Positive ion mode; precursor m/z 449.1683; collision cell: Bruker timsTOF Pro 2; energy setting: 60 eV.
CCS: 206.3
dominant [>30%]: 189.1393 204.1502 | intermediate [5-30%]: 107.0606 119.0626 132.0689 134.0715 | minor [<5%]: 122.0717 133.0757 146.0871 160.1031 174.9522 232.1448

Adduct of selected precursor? [M+H]+. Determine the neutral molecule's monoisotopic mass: 448.1603. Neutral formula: C21H28N4O3S2. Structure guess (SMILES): O=C(NCc1ccc(N2CCCCCC2)nc1)c1sccc1S(=O)(=O)N1CCCC1. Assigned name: N-{[6-(azepan-1-yl)pyridin-3-yl]methyl}-3-(pyrrolidine-1-sulfonyl)thiophene-2-carboxamide.
